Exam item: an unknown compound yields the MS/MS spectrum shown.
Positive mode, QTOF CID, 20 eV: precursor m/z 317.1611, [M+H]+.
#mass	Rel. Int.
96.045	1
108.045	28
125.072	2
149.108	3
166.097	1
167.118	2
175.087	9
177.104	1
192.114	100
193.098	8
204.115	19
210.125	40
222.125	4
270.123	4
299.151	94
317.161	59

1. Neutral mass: 316.1535
2. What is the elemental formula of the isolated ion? C16H21N4O3+
3. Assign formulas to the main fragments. 299.151 C16H19N4O2+, 210.125 C10H16N3O2+, 204.115 C11H14N3O+, 192.114 C10H14N3O+, 108.045 C6H6NO+
4. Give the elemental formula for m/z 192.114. C10H14N3O+
5. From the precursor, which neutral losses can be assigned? H2O (water) to 299.151
6. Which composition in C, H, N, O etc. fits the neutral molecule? C16H20N4O3
7. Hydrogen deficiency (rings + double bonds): 9
8. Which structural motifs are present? amide, phenol, pyridine, pyrazole
9. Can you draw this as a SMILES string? CC1Cc2c(nn(C)c2C(=O)NCc2ccc(O)nc2)C(C)O1
